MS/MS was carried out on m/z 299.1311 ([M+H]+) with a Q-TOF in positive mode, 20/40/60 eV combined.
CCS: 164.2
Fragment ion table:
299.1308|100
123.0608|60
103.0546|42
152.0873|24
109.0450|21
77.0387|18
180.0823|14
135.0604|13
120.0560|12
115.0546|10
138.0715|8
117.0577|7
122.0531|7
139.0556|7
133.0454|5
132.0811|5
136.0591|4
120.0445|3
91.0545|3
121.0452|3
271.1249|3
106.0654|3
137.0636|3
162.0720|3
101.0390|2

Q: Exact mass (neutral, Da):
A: 298.1230
Q: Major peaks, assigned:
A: 152.0873 C9H11FN+; 123.0608 C8H8F+; 103.0546 C8H7+
Q: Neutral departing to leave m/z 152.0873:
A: C7H5N3O
Q: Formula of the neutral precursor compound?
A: C16H15FN4O
Q: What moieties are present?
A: amide, benzene ring, aryl fluoride
Q: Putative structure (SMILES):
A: O=C(Cn1nnc2ccccc21)NCCc1cccc(F)c1
